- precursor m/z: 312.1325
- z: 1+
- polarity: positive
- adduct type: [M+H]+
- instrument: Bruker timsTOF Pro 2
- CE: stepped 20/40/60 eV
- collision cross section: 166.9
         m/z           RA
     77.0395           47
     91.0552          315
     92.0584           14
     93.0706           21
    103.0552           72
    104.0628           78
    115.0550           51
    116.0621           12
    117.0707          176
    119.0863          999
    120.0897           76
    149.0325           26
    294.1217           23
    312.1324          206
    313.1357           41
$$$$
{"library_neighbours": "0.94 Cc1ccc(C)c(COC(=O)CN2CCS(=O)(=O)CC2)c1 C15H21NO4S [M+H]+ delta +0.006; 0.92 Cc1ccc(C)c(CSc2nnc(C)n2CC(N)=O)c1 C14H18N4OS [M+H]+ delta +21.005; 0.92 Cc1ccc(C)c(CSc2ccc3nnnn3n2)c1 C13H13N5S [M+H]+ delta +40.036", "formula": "C15H16F3N3O", "name": "N-[2-(2-methylphenyl)ethyl]-2-[3-(trifluoromethyl)-1H-pyrazol-1-yl]acetamide", "smiles": "Cc1ccccc1CCNC(=O)Cn1ccc(C(F)(F)F)n1"}
